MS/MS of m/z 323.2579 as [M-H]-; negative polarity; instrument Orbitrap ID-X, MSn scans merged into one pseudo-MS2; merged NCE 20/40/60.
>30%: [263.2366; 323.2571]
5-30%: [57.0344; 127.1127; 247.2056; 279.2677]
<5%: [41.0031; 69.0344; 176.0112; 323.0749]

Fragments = 263.2366 C18H31O-, 247.2056 C17H27O-, 57.0344 C3H5O-
Formula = C20H36O3
Rdbe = 3
Groups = carboxylic acid, alcohol
Smiles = CC(CCC1C(C)(O)CCC2C(C)(C)CCCC21C)CC(=O)O
Name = Labdanolic acid
